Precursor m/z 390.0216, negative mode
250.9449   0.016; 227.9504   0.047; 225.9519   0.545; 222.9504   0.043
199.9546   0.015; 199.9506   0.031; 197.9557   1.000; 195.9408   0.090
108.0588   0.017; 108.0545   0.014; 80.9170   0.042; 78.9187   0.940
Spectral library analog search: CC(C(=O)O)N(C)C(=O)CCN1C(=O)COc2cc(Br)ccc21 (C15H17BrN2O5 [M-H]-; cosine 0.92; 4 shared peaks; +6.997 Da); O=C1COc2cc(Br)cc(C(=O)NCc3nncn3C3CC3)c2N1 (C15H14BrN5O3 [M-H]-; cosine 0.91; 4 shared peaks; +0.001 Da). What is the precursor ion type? [M-H]-. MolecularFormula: C15H14BrN5O3. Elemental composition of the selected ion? C15H13BrN5O3-. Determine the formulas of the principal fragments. 225.9519 C8H5BrNO2-; 197.9557 C7H5BrNO-; 78.9187 Br-. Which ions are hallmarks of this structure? 78.9187 = bromide. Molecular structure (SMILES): c1(C2CC2)n[nH]c(CNC(=O)c2cc(Br)cc3c2NC(=O)CO3)n1. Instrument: Bruker timsTOF Pro 2. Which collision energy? 60 eV. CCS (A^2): 184.2.
